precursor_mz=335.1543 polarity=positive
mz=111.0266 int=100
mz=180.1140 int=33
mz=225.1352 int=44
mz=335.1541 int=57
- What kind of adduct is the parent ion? [M+H]+
- How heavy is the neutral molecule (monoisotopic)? 334.1463
- Which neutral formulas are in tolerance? C16H22N4O2S (+2.0 ppm), C21H19FN2O (-3.3 ppm), C8H18F4N8O2 (-5.6 ppm), C9H19FN10OS (+6.6 ppm); 53 CHNOPSFCl formulas within 10 ppm
- Which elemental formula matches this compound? C16H22N4O2S
- Can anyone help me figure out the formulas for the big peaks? 225.1352 C10H17N4O2+; 180.1140 C9H14N3O+; 111.0266 C6H7S+
- Give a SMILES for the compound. Cc1noc(C2CCN(CC(=O)NC(C)c3cccs3)CC2)n1
- Instrument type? Bruker timsTOF Pro 2
- Which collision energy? 20 eV
- CCS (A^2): 185.5
